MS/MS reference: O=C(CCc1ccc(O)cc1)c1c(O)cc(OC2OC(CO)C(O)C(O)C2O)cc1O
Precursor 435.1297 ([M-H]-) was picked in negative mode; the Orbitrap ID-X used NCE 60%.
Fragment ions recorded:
81.0342	24
83.0135	9
93.0342	9
119.0499	33
123.0449	63
125.0241	19
135.0450	4
149.0242	4
151.0035	5
163.0400	2
166.0271	2
167.0348	100
179.0347	7
181.0506	4
189.0555	5
191.0347	6
229.0867	2
273.0765	6
